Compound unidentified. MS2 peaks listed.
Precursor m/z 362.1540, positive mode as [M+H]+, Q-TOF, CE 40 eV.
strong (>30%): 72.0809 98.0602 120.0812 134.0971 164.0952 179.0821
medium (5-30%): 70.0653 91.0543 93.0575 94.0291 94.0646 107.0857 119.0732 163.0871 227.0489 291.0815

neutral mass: 361.1460
precursor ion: C18H24N3O3S+
formula: C18H23N3O3S
rdbe: 9
groups: amide, aniline nitrogen, sulfonamide, benzene ring, pyrrolidine
smiles: CC(C)c1ccc(NS(=O)(=O)c2c[nH]c(C(=O)N3CCCC3)c2)cc1
